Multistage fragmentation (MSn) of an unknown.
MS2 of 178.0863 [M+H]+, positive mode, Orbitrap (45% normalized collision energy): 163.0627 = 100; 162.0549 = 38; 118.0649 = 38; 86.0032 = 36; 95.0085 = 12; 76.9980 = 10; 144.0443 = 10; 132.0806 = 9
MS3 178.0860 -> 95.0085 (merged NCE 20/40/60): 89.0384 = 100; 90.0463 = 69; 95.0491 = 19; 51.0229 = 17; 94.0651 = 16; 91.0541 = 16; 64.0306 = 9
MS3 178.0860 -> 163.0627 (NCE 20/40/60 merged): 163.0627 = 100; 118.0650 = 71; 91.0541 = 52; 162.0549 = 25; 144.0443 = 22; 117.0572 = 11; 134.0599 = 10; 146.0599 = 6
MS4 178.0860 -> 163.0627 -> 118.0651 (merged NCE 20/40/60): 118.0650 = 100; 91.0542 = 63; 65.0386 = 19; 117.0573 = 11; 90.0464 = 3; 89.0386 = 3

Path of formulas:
C10H12NO2+ -(CH3)-> C9H9NO2+ -(CHO2)-> C8H8N+
formula: C10H11NO2
smiles: c12ccc(C(=O)O)cc1CCN2C
name: 1-Methylindoline-5-carboxylic acid
